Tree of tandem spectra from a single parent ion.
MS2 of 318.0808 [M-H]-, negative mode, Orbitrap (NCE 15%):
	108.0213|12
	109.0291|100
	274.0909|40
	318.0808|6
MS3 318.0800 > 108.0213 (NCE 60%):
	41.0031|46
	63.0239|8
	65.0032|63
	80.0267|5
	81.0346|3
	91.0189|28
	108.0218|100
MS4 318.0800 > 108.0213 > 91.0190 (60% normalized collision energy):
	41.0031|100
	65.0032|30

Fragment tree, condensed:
C16H16NO4S- -(C10H12NO2S)-> C6H4O2- -(HO)-> C6H3O-
1. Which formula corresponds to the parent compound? C16H17NO4S
2. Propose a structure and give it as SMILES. O1c2ccccc2OCC1CN(C)C(C(=O)O)c1ccsc1
